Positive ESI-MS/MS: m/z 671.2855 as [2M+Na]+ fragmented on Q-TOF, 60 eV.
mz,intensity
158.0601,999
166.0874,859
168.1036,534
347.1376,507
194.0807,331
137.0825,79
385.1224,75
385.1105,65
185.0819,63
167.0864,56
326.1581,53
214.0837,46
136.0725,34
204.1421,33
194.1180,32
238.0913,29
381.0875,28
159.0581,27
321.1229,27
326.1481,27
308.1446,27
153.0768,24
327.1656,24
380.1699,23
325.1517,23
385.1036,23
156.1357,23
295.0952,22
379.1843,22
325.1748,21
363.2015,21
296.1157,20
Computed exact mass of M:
324.1474
Formula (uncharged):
C19H20N2O3
Which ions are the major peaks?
347.1376 C19H20N2NaO3+; 194.0807 C10H12NO3+; 168.1036 C9H14NO2+; 166.0874 C9H12NO2+; 158.0601 C10H8NO+
Which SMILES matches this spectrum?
COc1ccc(N(C)C(=O)c2c(C)[nH]c3ccccc23)cc1OC
